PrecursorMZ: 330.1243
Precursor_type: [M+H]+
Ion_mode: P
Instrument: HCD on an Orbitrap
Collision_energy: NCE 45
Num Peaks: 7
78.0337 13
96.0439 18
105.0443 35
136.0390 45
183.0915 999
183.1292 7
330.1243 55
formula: C20H15N3O2
groups: aniline nitrogen; benzene ring; pyridine; imidazole
smiles: c1ccc(-c2nc3ccccn3c2Nc2ccc3c(c2)OCO3)cc1
